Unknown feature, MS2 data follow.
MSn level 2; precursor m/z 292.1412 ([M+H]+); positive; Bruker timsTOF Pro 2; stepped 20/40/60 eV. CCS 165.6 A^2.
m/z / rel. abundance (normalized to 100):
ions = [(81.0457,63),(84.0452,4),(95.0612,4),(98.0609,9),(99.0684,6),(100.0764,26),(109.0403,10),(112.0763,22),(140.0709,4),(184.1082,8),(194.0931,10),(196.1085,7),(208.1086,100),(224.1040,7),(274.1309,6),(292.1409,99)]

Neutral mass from [M+H]+: 292.1412 - 1.0073 = 291.1339 Da.
With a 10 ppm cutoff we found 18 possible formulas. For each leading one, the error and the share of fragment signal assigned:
C13H17N5O3 +2.7 ppm, 100%
C11H19F2N5S +3.4 ppm, 83%
C8H18ClN9O +5.6 ppm, 100%
C8H15F2N9O -9.8 ppm, 98%
Candidate C13H17N5O3 preferred (+2.7 ppm, RDBE 8); candidates such as C8H18ClN9O achieve the same coverage only with more heteroatom kinds.
With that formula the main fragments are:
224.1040 C10H14N3O3+, loss of C3H4N2
208.1086 C10H14N3O2+, loss of C3H4N2O
194.0931 C9H12N3O2+, loss of C4H6N2O
184.1082 C8H14N3O2+, loss of C5H4N2O
112.0763 C6H10NO+, loss of C7H8N4O2
109.0403 C5H5N2O+, loss of C8H13N3O2
100.0764 C5H10NO+, loss of C8H8N4O2; methylene-morpholinium
98.0609 C5H8NO+, loss of C8H10N4O2
81.0457 C4H5N2+, loss of C9H13N3O3
We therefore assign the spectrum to Cc1noc(C2C(C)OCCN2C(=O)Cn2cccn2)n1, a compound of formula C13H17N5O3.
